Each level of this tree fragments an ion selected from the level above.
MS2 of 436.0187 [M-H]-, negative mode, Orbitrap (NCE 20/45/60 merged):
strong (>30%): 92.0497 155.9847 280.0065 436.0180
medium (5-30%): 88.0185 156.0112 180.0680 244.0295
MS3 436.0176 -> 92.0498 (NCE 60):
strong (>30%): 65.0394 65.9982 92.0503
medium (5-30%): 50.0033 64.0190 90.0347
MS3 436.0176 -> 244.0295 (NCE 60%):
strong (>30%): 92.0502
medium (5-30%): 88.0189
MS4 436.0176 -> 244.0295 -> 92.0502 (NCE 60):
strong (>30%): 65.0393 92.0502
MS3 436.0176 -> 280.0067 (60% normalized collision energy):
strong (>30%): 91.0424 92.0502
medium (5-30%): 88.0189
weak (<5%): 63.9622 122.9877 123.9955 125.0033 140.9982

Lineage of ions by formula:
C18H15ClN3O4S2- -(C12H9ClN2O4S2)-> C6H6N-
{"formula": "C18H16ClN3O4S2", "name": "4-amino-6-chloro-N1,N3-diphenylbenzene-1,3-disulfonamide", "smiles": "Nc1cc(Cl)c(S(=O)(=O)Nc2ccccc2)cc1S(=O)(=O)Nc1ccccc1"}
